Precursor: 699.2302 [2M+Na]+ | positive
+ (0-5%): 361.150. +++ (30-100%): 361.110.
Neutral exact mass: 338.1201. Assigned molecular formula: C18H18N4OS. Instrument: Bruker timsTOF Pro 2. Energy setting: 20 eV. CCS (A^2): 273.3.
